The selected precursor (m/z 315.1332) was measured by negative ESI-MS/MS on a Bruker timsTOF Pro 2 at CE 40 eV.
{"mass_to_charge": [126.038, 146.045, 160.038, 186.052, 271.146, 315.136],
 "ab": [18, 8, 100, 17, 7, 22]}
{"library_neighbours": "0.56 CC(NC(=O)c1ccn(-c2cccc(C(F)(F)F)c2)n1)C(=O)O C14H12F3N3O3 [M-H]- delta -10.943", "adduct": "[M-H]-", "neutral_mass": "316.1399", "candidate_formulas": "C15H19F3N2O2 (+1.9 ppm), C8H16F4N8O (+6.8 ppm), C21H17FN2 (+9.2 ppm); 42 CHNOPSFCl formulas within 10 ppm", "formula": "C15H19F3N2O2", "rdbe": "6", "smiles": "CCC(C(=O)O)N1CCN(c2cccc(C(F)(F)F)c2)CC1"}
